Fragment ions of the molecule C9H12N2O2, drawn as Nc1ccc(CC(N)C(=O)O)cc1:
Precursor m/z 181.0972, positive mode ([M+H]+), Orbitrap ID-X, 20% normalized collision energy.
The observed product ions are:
118.0649 | 9 (C8H8N+)
120.0806 | 8 (C8H10N+)
122.0599 | 100
135.0916 | 20 (C8H11N2+)
146.0600 | 2 (C9H8NO+)
164.0706 | 74 (C9H10NO2+)
